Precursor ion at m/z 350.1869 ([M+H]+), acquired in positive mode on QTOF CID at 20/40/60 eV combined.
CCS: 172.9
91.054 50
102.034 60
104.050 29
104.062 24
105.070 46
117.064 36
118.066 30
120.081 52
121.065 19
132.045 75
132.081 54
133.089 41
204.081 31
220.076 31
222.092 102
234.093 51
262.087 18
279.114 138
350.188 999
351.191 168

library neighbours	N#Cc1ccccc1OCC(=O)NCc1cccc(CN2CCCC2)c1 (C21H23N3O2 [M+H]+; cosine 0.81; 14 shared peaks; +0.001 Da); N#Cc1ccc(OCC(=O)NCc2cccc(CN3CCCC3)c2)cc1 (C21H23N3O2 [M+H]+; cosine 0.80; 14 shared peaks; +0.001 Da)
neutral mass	349.1790
candidate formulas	C16H26F3N3S (-0.9 ppm), C21H23N3O2 (+1.7 ppm), C14H28FN5S2 (+7.5 ppm), C19H22F3N3 (+8.7 ppm), C11H27N9S2 (-9.9 ppm); 41 CHNOPSFCl formulas within 10 ppm
formula	C21H23N3O2
name	2-(3-cyanophenoxy)-N-({3-[(pyrrolidin-1-yl)methyl]phenyl}methyl)acetamide
smiles	N#Cc1cccc(OCC(=O)NCc2cccc(CN3CCCC3)c2)c1
